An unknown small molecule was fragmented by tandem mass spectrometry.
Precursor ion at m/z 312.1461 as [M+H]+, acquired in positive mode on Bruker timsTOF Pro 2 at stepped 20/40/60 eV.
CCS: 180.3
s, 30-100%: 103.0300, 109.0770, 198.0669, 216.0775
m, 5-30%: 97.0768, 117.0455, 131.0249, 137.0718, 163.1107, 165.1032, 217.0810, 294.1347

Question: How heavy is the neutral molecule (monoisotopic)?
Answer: 311.1382
Question: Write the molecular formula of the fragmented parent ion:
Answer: C16H18N5O2+
Question: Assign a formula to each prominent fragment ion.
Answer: 216.0775 C11H10N3O2+, 198.0669 C11H8N3O+, 109.0770 C6H9N2+, 103.0300 C6H3N2+, 97.0768 C5H9N2+
Question: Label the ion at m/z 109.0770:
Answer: C6H9N2+
Question: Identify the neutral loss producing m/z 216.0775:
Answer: C5H8N2
Question: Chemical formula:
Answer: C16H17N5O2
Question: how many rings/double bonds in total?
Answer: 11
Question: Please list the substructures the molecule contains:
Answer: amide; nitrile; pyridine; pyrazole
Question: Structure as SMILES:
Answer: Cc1c(C2OCCC2NC(=O)c2ccc(C#N)cn2)cnn1C
